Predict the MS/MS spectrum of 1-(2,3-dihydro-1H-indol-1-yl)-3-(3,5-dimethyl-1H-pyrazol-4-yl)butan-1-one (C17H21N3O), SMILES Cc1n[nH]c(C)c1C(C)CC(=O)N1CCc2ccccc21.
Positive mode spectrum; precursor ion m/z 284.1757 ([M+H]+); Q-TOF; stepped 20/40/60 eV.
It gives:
[82.0652,29], [120.0813,45], [123.0921,999], [128.0498,55], [146.0605,20], [165.1028,123], [284.1765,183]
